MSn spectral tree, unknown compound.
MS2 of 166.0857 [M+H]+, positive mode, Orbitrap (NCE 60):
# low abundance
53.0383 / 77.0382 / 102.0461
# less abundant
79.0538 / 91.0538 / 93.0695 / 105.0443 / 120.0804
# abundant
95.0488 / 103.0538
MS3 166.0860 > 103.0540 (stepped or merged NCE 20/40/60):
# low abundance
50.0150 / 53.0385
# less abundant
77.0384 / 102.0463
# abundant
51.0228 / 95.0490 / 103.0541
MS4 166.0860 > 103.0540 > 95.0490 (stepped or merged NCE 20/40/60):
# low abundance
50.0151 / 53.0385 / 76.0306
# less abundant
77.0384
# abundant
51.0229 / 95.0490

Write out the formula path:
C9H12NO2+ -(CH5NO2)-> C8H7+
Question: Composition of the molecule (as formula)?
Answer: C9H11NO2
Question: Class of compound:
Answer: Amino acids, peptides, and analogues
Question: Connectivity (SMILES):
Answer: NC(Cc1ccccc1)C(=O)O
Question: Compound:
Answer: L-phenylalanine
